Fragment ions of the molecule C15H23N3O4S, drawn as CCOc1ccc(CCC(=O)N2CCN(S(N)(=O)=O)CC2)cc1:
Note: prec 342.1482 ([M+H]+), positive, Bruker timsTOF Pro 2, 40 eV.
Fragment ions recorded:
Abundant: 87.0918,107.0495,135.0809
Less abundant: 149.0382
Low abundance: 77.0385,85.0765,121.0650
